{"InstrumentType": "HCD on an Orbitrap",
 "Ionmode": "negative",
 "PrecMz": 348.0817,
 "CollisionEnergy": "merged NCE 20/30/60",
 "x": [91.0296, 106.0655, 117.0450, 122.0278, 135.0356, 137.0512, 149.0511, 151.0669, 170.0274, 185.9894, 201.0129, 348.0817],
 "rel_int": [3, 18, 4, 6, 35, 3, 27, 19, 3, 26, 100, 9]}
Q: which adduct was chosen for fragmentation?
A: [M-H]-
Q: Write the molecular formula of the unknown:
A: C16H16FN3O3S
Q: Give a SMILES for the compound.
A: Cc1ccccc1NC(=O)CN1c2cc(F)ccc2N(C)S1(=O)=O
